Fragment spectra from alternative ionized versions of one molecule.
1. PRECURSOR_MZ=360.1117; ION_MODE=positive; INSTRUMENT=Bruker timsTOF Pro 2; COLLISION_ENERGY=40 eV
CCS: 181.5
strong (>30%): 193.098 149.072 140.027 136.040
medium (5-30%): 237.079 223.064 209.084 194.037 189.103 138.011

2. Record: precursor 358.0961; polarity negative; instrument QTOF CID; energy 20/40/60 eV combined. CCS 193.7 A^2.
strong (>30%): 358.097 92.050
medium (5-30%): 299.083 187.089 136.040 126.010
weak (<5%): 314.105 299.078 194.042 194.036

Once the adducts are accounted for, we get 359.1044 from 360.1117 as [M+H]+; 359.1034 from 358.0961 as [M-H]-.
{"formula": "C18H18ClN3O3", "fragments": "from the [M-H]- precursor, 136.040 C7H6NO2-; 92.050 C6H6N-", "smiles": "CN(Cc1ncccc1C(=O)O)C1CCN(c2ccccc2Cl)C1=O"}
